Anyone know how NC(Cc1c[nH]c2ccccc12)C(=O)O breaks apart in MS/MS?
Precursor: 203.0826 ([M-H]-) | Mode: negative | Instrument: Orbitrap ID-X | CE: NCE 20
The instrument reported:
Product m/z   intensity  Annotation
    72.0086         121    C2H2NO2-
    74.0242         445    C2H4NO2-
   116.0501         849      C8H6N-
   142.0657         266     C10H8N-
   159.0922         304   C10H11N2-
   186.0553          57   C11H8NO2-
   203.0821        1000 C11H11N2O2-
